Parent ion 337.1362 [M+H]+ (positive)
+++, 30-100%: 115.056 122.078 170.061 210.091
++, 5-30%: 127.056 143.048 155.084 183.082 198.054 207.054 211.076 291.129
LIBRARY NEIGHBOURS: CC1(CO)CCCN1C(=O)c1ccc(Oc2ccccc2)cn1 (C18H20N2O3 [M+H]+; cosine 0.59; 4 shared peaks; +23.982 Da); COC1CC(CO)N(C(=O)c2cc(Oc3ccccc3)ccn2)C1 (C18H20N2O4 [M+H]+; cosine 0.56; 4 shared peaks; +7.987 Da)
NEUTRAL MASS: 336.1285
FORMULA: C17H18F2N2O3
SMILES: n1oc2c(c1C(=O)N(CC(C)O)CC(F)F)CCc1ccccc1-2
INSTRUMENT: Bruker timsTOF Pro 2
COLLISION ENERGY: 40 eV
CCS: 177.7
